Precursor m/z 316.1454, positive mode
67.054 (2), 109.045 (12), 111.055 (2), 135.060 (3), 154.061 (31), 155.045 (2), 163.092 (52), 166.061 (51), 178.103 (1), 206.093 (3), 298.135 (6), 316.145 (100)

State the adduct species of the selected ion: [M+H]+. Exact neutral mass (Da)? 315.1383. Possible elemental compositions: C17H18FN3O2 (-0.6 ppm), C11H26ClN3O3S (-0.7 ppm), C12H21F4N3S (-3.5 ppm); 19 CHNOPSFCl formulas within 5 ppm. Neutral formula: C17H18FN3O2. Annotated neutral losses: H2O (water) to 298.135. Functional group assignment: amide, methoxy, benzene ring, pyrrolidine, pyrimidine, aryl fluoride. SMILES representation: COc1nccc(C(=O)N2CCCC2Cc2cccc(F)c2)n1. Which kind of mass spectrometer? Orbitrap ID-X. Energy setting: 20% (normalized).
